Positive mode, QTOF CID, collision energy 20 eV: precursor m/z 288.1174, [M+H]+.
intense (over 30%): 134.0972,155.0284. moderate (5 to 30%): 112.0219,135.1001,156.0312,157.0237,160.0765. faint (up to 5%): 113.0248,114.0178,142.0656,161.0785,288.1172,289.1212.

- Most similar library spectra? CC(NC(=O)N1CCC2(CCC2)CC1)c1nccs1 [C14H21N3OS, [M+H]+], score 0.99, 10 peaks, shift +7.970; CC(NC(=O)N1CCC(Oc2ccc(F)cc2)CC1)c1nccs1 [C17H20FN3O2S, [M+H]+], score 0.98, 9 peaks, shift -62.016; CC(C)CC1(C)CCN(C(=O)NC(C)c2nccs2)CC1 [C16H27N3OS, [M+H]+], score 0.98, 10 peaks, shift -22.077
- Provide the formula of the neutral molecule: C15H17N3OS
- Fragmentation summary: 160.0765 C10H10NO+; 155.0284 C6H7N2OS+; 134.0972 C9H12N+; 112.0219 C5H6NS+
- Neutral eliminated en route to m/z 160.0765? C5H8N2S
- Which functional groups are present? urea, benzene ring, thiazole
- Which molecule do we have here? N-[(4-methyl-1,3-thiazol-2-yl)methyl]-1,2,3,4-tetrahydroisoquinoline-2-carboxamide
- SMILES: Cc1csc(CNC(=O)N2CCc3ccccc3C2)n1
